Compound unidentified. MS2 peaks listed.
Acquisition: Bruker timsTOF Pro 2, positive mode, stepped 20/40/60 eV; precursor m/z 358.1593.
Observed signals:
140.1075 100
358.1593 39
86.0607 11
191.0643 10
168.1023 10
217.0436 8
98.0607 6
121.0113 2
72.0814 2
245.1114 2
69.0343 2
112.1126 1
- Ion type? [M+H]+
- Formula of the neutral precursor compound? C19H23N3O2S
- Molecular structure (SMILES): Cc1nc(-c2ccccc2)sc1NC(=O)C(C(C)C)N1CCCC1=O
